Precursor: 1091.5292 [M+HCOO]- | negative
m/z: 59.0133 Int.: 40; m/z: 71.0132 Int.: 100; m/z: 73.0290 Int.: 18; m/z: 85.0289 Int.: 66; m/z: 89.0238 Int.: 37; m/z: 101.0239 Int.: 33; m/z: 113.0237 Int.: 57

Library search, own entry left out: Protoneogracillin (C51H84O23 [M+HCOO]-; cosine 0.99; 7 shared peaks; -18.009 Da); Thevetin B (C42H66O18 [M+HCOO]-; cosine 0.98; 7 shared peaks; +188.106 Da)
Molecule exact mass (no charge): 1046.5298
What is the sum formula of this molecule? C51H82O22
Which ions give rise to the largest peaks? 113.0237 C5H5O3-, 85.0289 C4H5O2-, 71.0132 C3H3O2-
Indicative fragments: 113.0237 = hexuronic-acid or hexose ring fragment, 59.0133 = acetate or sugar cross-ring ion
Ontology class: Lipids and lipid-like molecules > Steroids and steroid derivatives
Propose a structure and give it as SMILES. CC1CCC2(OC1)OC1CC3C4CC=C5CC(OC6OC(CO)C(OC7OC(CO)C(O)C(OC8OC(CO)C(O)C(O)C8O)C7O)C(O)C6OC6OC(C)C(O)C(O)C6O)CCC5(C)C4CCC3(C)C1C2C
What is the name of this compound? Zingiberen newsaponin
From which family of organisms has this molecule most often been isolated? Zygophyllaceae
MS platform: Orbitrap ID-X
Energy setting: merged NCE 15/20/60
